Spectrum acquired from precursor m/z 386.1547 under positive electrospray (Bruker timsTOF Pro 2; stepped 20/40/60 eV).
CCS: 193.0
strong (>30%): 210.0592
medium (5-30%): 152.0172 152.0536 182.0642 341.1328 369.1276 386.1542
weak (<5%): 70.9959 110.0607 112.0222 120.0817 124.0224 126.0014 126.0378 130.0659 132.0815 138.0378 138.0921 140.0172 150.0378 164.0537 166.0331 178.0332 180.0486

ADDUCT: [M+H]+
FORMULA: C20H23N3O3S
SMILES: Cc1nc(C2CCCOC2)sc1C(=O)N1Cc2ccccc2CC1C(N)=O
